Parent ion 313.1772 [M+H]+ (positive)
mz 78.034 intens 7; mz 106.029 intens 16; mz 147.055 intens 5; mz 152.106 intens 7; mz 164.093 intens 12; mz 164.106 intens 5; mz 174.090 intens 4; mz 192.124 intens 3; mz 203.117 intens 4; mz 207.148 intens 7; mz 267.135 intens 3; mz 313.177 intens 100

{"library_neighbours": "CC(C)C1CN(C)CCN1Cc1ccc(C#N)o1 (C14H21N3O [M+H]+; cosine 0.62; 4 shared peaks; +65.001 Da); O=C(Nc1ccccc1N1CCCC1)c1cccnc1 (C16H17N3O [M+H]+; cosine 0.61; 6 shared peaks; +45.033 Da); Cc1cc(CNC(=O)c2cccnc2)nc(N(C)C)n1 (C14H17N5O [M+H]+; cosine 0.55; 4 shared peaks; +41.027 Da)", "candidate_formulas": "C16H20N6O (+0.2 ppm), C15H30ClFOS (+3.0 ppm), C21H22F2 (+3.1 ppm), C14H30FO2PS (+3.5 ppm); 15 CHNOPSFCl formulas within 5 ppm", "formula": "C16H20N6O", "smiles": "CN(C)c1nc(N2CCCC2)ncc1NC(=O)c1cccnc1", "instrument": "Orbitrap ID-X, MSn scans merged into one pseudo-MS2", "collision_energy": "NCE 20/40/45/60 merged"}
